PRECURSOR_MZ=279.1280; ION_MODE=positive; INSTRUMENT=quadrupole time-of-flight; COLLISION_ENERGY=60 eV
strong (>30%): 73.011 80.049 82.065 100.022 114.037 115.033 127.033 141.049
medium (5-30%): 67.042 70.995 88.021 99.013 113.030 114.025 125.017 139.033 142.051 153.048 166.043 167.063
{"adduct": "[M+H]+", "formula": "C13H18N4OS", "name": "1-[(5-methyl-1,2-oxazol-3-yl)methyl]-4-(4-methyl-1,3-thiazol-2-yl)piperazine", "smiles": "Cc1csc(N2CCN(Cc3cc(C)on3)CC2)n1"}
